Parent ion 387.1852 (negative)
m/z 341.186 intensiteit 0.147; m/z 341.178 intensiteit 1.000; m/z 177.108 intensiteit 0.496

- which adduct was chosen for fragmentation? [M+HCOO]-
- What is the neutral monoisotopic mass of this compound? 342.1856
- what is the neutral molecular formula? C19H23FN4O
- What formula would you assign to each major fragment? 341.178 C19H22FN4O-; 177.108 C12H14F-
- Can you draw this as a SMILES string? O=C(NCc1nncn1C1CC1)C1(c2cccc(F)c2)CCCCC1
- Assigned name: N-[(4-cyclopropyl-4H-1,2,4-triazol-3-yl)methyl]-1-(3-fluorophenyl)cyclohexane-1-carboxamide
- Instrument: Bruker timsTOF Pro 2
- Energy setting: stepped 20/40 eV
- Collision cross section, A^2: 186.5
